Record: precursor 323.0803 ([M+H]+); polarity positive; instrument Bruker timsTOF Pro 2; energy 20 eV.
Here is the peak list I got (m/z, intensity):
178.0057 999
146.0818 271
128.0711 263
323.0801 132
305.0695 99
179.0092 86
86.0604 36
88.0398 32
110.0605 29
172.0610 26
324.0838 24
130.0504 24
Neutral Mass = 322.0720
Neutral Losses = H2O (water) to 305.0695
Formula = C15H15ClN2O4
Groups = carboxylic acid, amide, benzene ring, indole, morpholine, aryl chloride
Smiles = O=C(O)CC1CN(C(=O)c2cc3cc(Cl)ccc3[nH]2)CCO1
